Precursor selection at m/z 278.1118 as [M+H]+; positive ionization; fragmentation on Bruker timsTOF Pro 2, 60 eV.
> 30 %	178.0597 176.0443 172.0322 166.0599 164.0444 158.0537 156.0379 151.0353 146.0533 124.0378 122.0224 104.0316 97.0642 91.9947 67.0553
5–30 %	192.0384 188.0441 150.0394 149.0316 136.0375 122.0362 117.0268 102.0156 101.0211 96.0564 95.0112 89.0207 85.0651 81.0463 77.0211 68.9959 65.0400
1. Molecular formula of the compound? C11H14F3N3O2
2. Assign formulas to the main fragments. 192.0384 C6H5F3N3O+, 188.0441 C7H5F3N3+, 178.0597 C6H7F3N3+, 172.0322 C6H4F2N3O+, 149.0316 C5H4F3N2+, 97.0642 C6H9O+, 68.9959 C3HO2+, 67.0553 C5H7+
3. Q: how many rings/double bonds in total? 5
4. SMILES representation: Cn1nc(NC(=O)C2CCCOC2)cc1C(F)(F)F
